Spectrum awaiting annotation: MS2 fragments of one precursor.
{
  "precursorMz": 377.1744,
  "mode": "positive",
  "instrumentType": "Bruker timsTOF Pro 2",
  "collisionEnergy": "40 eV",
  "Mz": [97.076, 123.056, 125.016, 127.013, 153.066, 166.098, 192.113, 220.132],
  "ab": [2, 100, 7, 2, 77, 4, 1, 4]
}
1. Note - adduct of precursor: [M+H]+
2. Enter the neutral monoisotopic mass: 376.1666
3. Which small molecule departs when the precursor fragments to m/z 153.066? C12H17ClN2
4. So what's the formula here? C19H25ClN4O2
5. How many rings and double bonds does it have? 9
6. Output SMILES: COCc1nn(C)cc1C(=O)N1CCCN(Cc2ccc(Cl)cc2)CC1
7. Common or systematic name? 1-[(4-chlorophenyl)methyl]-4-[3-(methoxymethyl)-1-methyl-1H-pyrazole-4-carbonyl]-1,4-diazepane
